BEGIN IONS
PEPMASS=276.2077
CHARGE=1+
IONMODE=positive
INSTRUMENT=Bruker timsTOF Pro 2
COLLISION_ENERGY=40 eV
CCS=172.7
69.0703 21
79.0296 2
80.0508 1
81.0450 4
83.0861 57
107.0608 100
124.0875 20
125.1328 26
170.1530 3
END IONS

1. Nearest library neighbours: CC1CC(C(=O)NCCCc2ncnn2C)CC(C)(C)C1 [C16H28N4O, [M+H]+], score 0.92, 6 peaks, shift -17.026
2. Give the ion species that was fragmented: [M+H]+
3. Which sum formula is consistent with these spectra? C16H25N3O
4. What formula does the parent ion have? C16H26N3O+
5. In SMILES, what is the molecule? CC1CC(C(=O)NC(C)c2cnccn2)CC(C)(C)C1
6. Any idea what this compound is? 3,3,5-trimethyl-N-[(1R)-1-(pyrazin-2-yl)ethyl]cyclohexane-1-carboxamide
